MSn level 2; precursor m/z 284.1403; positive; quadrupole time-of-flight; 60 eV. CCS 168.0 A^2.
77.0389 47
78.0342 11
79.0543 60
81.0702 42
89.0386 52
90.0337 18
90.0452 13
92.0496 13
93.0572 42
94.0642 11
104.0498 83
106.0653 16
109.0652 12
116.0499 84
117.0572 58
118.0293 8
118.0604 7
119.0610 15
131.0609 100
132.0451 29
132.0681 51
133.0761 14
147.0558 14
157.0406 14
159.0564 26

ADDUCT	[M+H-H2O]+
CANDIDATE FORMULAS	C16H19N3O3 (+3.1 ppm), C13H23ClF3NO (+5.2 ppm), C10H20N7O2P (+6.6 ppm), C11H25F2N3S2 (-7.3 ppm); 30 CHNOPSFCl formulas within 10 ppm
FORMULA	C16H19N3O3
FRAGMENTS	131.0609 C8H7N2+, 116.0499 C8H6N+, 104.0498 C7H6N+
DIAGNOSTIC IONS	77.0389 = phenyl
SMILES	O=C(CC1(O)CCCC1)Nc1cccc(-n2cc[nH]c2=O)c1
